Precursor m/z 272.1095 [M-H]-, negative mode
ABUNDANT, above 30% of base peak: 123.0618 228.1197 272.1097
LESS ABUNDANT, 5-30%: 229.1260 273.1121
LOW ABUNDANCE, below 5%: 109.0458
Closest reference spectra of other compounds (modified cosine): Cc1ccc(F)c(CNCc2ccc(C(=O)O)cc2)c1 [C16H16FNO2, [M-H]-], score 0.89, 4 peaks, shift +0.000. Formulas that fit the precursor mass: C16H16FNO2 (+1.0 ppm), C8H20FN3O4S (+3.4 ppm), C9H21F2N3S2 (+8.3 ppm); 23 CHNOPSFCl formulas within 10 ppm. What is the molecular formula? C16H16FNO2. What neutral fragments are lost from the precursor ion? CO2 (carbon dioxide) to 228.1197. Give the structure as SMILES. Cc1cc(CNCc2ccc(C(=O)O)cc2)ccc1F. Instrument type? Bruker timsTOF Pro 2. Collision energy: 20/40/60 eV combined. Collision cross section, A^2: 176.4.
